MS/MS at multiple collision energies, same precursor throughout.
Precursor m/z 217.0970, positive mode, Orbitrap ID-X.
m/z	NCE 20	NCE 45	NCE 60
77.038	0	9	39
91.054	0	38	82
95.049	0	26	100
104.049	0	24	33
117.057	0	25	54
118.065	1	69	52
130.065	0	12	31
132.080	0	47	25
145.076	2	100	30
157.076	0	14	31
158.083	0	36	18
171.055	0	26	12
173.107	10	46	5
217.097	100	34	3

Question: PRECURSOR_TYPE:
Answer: [M+H]+
Question: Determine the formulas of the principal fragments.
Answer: 173.107 C11H13N2+, 171.055 C10H7N2O+, 158.083 C10H10N2+, 157.076 C10H9N2+, 145.076 C9H9N2+, 77.038 C6H5+
Question: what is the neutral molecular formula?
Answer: C12H12N2O2
Question: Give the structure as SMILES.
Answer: CCc1c(C(=O)O)cnn1-c1ccccc1
